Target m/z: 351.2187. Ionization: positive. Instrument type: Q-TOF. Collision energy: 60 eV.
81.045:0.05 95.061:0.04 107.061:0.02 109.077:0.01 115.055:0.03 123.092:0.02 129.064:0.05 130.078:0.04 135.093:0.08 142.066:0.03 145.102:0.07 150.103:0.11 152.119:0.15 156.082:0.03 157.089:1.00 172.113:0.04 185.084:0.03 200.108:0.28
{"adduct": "[M+H]+", "candidate_formulas": "C13H28ClFN8 (+1.4 ppm), C21H26N4O (+2.2 ppm), C17H31FO6 (+2.7 ppm), C16H32FN2O3P (-5.8 ppm); 27 CHNOPSFCl formulas within 10 ppm", "formula": "C21H26N4O", "precursor_ion": "C21H27N4O+", "groups": "amide; benzene ring; indole; piperidine; pyrazole", "smiles": "CC(C)(C)c1ccc2cc(C(=O)N3CCC(c4ccn[nH]4)CC3)[nH]c2c1", "name": "6-tert-butyl-2-[4-(1H-pyrazol-5-yl)piperidine-1-carbonyl]-1H-indole"}
